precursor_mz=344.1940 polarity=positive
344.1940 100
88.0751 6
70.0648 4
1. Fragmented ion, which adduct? [M+Na]+
2. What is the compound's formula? C17H27N3O3
3. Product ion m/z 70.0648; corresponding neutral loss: C13H19N2NaO3
4. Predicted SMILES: CCOC(=O)CCC(=O)N1CCC(Cn2nc(C)cc2C)CC1
5. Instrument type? Orbitrap ID-X
6. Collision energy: stepped or merged NCE 20/30/60
